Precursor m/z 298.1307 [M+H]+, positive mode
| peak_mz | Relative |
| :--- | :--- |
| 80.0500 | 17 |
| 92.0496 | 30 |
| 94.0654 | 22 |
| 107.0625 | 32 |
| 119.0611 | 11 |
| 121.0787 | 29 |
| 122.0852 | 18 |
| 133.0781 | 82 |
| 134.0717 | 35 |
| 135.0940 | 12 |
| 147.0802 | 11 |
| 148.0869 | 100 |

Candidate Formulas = C12H16FN5O3 (-1.0 ppm), C15H15N5O2 (+2.9 ppm), C8H20FN7S2 (+9.6 ppm); 26 CHNOPSFCl formulas within 10 ppm
Formula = C15H15N5O2
Fragments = 148.0869 C8H10N3+; 134.0717 C7H8N3+; 133.0781 C8H9N2+
Smiles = n1nc(CN2CCc3cnc(C)nc3C2)oc1-c1ccco1
Instrument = Bruker timsTOF Pro 2
Collision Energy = 60 eV
Ccs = 176.0
